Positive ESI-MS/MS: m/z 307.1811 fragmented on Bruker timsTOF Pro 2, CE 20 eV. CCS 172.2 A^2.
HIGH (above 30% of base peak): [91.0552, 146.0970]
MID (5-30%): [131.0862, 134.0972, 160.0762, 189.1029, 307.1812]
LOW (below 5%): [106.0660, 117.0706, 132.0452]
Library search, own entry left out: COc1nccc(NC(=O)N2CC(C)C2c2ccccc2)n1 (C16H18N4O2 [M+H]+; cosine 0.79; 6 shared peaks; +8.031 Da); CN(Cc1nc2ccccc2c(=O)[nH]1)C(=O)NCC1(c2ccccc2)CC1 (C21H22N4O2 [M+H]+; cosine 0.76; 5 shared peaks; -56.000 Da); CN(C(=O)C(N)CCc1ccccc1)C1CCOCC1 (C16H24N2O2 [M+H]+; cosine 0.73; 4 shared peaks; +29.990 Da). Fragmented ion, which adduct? [M+H]+. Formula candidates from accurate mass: C20H22N2O (+2.0 ppm), C15H22F4N2 (+6.2 ppm), C17H26N2OS (-9.0 ppm); 19 CHNOPSFCl formulas within 10 ppm. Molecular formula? C20H22N2O. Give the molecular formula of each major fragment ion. 146.0970 C10H12N+, 134.0972 C9H12N+, 91.0552 C7H7+. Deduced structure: CC1CN(C(=O)NC2(c3ccccc3)CC2)C1c1ccccc1. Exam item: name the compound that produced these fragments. 3-methyl-2-phenyl-N-(1-phenylcyclopropyl)azetidine-1-carboxamide.
